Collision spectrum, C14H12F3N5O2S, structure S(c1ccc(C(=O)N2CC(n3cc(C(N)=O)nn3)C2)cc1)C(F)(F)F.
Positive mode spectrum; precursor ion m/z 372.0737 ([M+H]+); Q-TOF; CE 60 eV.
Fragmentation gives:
mz        int
===================
75.0238   6
95.0300   92
108.0035  40
127.0023  53
133.0273  7
135.9985  100
137.9935  5
145.0267  36
156.9931  33
176.9990  54
204.9947  99
206.9911  7
CCS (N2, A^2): 189.4
